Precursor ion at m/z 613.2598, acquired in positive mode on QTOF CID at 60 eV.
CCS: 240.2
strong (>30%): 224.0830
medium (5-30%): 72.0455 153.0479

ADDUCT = [2M+H]+
NEUTRAL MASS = 306.1247
PRECURSOR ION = C30H39Cl2N8O2+
FRAGMENTS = 224.0830 C12H15ClNO+, 153.0479 C9H10Cl+, 72.0455 C3H6NO+
FORMULA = C15H19ClN4O
RDBE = 8
GROUPS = amide; benzene ring; aryl chloride
SMILES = Cc1nncn1CCNC(=O)C(C)(C)c1cccc(Cl)c1
